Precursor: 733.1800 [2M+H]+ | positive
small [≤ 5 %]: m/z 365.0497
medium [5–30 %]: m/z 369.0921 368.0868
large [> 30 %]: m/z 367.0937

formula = C17H16F2N2O3S
instrument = Bruker timsTOF Pro 2
collision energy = 20 eV
ccs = 248.5
